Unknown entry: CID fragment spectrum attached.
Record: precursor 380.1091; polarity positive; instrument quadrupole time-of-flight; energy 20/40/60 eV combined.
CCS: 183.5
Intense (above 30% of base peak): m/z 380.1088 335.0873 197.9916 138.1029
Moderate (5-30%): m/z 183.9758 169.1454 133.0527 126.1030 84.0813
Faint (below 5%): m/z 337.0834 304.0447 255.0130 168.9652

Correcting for [M+H]+, the parent compound comes out at 380.1091 - 1.0073 = 379.1018 Da.
The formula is C16H22BrN5O (+2.8 ppm, RDBE 8).
Annotated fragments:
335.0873 C15H20BrN4+, loss of formamide (or NH3 + CO) (CH3NO)
304.0447 C14H15BrN3+, loss of C2H8N2O
197.9916 C8H9BrN+, loss of C8H14N4O
183.9758 C7H7BrN+, loss of C9H16N4O
169.1454 C8H17N4+, loss of C8H6BrNO
168.9652 C7H6Br+, loss of C9H17N5O
138.1029 C7H12N3+, loss of C9H11BrN2O
126.1030 C6H12N3+, loss of C10H11BrN2O
Interpreted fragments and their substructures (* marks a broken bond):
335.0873 *C(c1cccc(Br)c1)N(C)Cc1n[nH]c(C(C)(C)C)n1
197.9916 *C(c1cccc(Br)c1)N(*)C
169.1454 *N(C)Cc1n[nH]c(C(C)(C)C)n1
168.9652 *C(*)c1cccc(Br)c1
Best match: 2-(3-bromophenyl)-2-{[(5-tert-butyl-1H-1,2,4-triazol-3-yl)methyl](methyl)amino}acetamide (C16H22BrN5O), SMILES CN(Cc1n[nH]c(C(C)(C)C)n1)C(C(N)=O)c1cccc(Br)c1
